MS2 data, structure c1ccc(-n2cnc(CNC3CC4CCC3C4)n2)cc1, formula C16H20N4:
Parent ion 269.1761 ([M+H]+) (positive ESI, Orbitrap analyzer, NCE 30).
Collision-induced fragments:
Tall: [269.1763 [C16H21N4+] / 175.0979 [C9H11N4+] / 158.0712 [C9H8N3+] / 95.0854 [C7H11+]]
Medium: [67.0541 [C5H7+]]
Short: [146.0712 [C8H8N3+] / 124.1121 [C8H14N+]]
